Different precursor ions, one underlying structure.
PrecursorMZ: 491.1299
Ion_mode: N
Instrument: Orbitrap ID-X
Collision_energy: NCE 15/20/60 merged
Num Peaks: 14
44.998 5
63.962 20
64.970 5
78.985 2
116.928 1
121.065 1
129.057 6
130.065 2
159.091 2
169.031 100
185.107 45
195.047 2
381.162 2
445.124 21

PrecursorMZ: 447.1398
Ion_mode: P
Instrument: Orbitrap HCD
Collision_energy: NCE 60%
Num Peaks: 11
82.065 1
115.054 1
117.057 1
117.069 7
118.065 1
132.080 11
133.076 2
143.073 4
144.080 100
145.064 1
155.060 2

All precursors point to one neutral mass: 446.1317 from 491.1299 as [M+HCOO]-, 446.1325 from 447.1398 as [M+H]+.
State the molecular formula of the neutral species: C22H26N2O4S2. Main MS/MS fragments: from the [M+HCOO]- precursor, 445.124 C22H25N2O4S2-, 185.107 C12H13N2-, 169.031 C8H9O2S-, 129.057 C9H7N-, 63.962 O2S-. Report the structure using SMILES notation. CCc1ccc(S(=O)(=O)C2CS(=O)(=O)CC2NCCc2c[nH]c3ccccc23)cc1.
